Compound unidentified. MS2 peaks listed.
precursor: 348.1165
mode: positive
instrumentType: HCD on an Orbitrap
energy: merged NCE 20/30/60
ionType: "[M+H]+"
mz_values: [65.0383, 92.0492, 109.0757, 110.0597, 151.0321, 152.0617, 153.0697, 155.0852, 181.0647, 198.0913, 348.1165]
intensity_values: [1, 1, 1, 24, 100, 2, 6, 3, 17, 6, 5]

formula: C20H17N3OS
smiles: Cc1ccnc(NC(=S)NC(=O)c2ccc(-c3ccccc3)cc2)c1
